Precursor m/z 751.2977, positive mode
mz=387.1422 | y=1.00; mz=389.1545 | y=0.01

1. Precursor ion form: [2M+Na]+
2. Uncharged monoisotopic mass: 364.1535
3. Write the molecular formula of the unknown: C20H20N4O3
4. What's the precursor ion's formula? C40H40N8NaO6+
5. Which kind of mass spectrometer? Bruker timsTOF Pro 2
6. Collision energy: 20/40/60 eV combined
7. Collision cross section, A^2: 273.6
